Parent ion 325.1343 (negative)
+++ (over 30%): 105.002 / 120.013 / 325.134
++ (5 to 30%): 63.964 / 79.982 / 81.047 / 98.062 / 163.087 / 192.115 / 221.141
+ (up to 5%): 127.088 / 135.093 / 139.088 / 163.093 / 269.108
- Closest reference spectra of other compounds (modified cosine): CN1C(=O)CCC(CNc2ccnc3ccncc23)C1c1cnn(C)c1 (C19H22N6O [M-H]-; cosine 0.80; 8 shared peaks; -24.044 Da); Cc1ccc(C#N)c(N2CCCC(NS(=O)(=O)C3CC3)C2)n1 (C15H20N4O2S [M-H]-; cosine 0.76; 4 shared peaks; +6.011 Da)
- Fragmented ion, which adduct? [M-H]-
- What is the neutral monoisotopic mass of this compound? 326.1413
- Possible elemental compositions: C15H28Cl2O3 (+0.1 ppm), C14H28ClO4P (+0.6 ppm), C14H22N4O3S (+1.0 ppm), C9H23ClN8OS (+3.6 ppm), C14H19FN4O4 (+7.8 ppm); 42 CHNOPSFCl formulas within 10 ppm
- Determine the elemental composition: C14H22N4O3S
- Elemental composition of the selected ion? C14H21N4O3S-
- Fragment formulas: 120.013 C3H6NO2S-; 105.002 C3H5O2S-; 79.982 H2NO2S-
- Any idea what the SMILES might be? CN1C(=O)CCC(CNS(=O)(=O)C2CC2)C1c1cnn(C)c1
- Which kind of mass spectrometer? Bruker timsTOF Pro 2
- CE: 40 eV
- Collision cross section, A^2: 178.4
